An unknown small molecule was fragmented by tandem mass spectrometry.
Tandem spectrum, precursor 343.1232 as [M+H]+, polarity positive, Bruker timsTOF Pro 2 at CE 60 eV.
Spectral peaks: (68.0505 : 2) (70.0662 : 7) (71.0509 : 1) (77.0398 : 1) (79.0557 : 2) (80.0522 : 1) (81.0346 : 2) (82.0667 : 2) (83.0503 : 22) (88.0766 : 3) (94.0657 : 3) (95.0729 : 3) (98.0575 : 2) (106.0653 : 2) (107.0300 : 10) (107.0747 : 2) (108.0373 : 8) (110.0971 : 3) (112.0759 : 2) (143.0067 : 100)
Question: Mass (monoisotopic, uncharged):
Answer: 342.1146
Question: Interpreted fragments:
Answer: 143.0067 C7H5ClF+, 107.0300 C7H4F+, 83.0503 C5H7O+
Question: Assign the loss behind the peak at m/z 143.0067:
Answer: C9H16N2O3
Question: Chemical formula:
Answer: C16H20ClFN2O3
Question: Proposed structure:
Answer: CC1CN(C(=O)NCc2ccc(Cl)cc2F)CC2(CCOC2)O1
Question: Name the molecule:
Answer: N-[(4-chloro-2-fluorophenyl)methyl]-7-methyl-2,6-dioxa-9-azaspiro[4.5]decane-9-carboxamide
